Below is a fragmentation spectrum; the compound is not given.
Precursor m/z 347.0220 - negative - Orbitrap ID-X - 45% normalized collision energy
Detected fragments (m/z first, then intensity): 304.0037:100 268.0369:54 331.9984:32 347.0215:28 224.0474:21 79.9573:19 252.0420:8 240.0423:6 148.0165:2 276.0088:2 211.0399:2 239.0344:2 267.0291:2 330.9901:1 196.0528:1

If [M-H]- is correct, the neutral compound is 347.0220 + 1.0073 = 348.0293 Da.
Accurate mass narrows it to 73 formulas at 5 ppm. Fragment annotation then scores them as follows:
C10H19ClFN2O2PS2 -1.5 ppm, 86%
C14H14F2O4S2 -2.5 ppm, 88%
C8H13F5O7S -2.7 ppm, 99%
C16H12O7S -3.2 ppm, 100%
Fragment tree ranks C16H12O7S first (-3.2 ppm, RDBE 11).
Main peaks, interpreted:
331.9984 C15H8O7S-, loss of a methyl radical (CH3)
304.0037 C14H8O6S-, loss of C2H3O
252.0420 C15H8O4-, loss of CH3O3S
224.0474 C14H8O3-, loss of C2H3O4S
79.9573 O3S-, loss of C16H11O4; SO3 radical anion
The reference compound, COc1ccc(-c2coc3cc(O)ccc3c2=O)cc1S(=O)(=O)O, has the formula C16H12O7S.
